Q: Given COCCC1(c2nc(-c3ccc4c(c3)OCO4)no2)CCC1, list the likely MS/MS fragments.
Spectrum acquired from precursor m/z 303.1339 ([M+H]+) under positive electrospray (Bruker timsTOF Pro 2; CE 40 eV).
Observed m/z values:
81.0702 (100), 79.0545 (46), 77.0388 (6), 175.0513 (6), 83.0862 (4), 113.0973 (4), 65.0386 (2)
CCS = 167.5
